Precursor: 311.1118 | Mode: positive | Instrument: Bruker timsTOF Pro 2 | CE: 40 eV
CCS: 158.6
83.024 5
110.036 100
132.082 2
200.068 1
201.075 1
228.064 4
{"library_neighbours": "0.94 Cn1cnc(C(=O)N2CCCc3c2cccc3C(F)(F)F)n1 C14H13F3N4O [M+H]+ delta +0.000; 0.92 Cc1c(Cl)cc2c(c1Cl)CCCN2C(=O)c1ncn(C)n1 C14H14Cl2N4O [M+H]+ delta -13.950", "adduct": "[M+H]+", "formula": "C14H13F3N4O", "smiles": "Cn1cnc(C(=O)N2CCC(C(F)(F)F)c3ccccc32)n1"}
